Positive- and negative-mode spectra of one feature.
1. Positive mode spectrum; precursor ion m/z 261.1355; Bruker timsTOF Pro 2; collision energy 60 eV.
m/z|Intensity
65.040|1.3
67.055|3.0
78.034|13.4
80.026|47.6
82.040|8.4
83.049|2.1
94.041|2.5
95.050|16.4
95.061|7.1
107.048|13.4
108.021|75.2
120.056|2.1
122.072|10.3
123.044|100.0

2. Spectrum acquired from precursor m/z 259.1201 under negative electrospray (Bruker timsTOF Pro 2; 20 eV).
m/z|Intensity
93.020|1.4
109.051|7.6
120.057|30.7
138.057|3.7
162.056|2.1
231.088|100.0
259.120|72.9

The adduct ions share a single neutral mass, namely 260.1282 from 261.1355 as [M+H]+; 260.1274 from 259.1201 as [M-H]-.
Formula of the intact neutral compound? C13H16N4O2. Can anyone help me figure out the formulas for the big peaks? from the [M-H]- precursor, 231.088 C11H11N4O2-; 138.057 C7H8NO2-; 120.057 C6H6N3-; 109.051 C4H5N4-. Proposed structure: CCc1occc1C(=O)NC1(c2nnc[nH]2)CCC1.
